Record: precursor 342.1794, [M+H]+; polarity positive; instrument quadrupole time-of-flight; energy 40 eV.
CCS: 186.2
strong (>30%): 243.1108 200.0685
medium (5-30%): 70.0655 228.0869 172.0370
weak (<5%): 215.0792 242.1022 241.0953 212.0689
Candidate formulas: C14H23F4N3O2 (-1.5 ppm), C12H28N3O6P (+1.6 ppm), C17H22F3N3O (+1.8 ppm), C15H19N9O (+2.5 ppm), C15H27F3NO2P (-3.0 ppm); 38 CHNOPSFCl formulas within 10 ppm
Molecular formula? C17H22F3N3O
Peak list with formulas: 243.1108 C12H14F3N2+; 200.0685 C10H9F3N+; 70.0655 C4H8N+
Detected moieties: amide; tertiary amine; aniline nitrogen; benzene ring; piperazine; trifluoromethyl
Structure, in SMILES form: O=C(CCN1CCN(c2cccc(C(F)(F)F)c2)CC1)NC1CC1
What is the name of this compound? N-cyclopropyl-3-{4-[3-(trifluoromethyl)phenyl]piperazin-1-yl}propanamide
